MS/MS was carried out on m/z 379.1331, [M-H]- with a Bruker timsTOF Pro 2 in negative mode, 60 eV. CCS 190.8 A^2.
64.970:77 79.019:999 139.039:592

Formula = C18H24N2O5S
Fragments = 139.039 C7H7O3-; 79.019 C5H3O-; 64.970 HO2S-
Rdbe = 8
Smiles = CN(C)C(c1ccccc1)C(C)NS(=O)(=O)c1cc(C(=O)OC)oc1C
